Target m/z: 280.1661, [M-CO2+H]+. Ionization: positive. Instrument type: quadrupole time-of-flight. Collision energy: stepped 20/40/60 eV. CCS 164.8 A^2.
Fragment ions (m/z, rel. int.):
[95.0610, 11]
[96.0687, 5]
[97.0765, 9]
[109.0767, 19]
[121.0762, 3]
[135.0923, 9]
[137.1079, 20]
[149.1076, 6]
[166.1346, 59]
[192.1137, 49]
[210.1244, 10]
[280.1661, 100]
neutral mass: 323.1481
precursor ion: C14H22N3O3+
fragments: 192.1137 C10H14N3O+, 166.1346 C9H16N3+, 137.1079 C8H13N2+, 109.0767 C6H9N2+, 95.0610 C5H7N2+
formula: C15H21N3O5
rdbe: 7
groups: carboxylic acid, carbamate, piperidine, imidazole
smiles: Cc1nc(C2CCCN(C(=O)OC3CCOC3)C2)[nH]c1C(=O)O
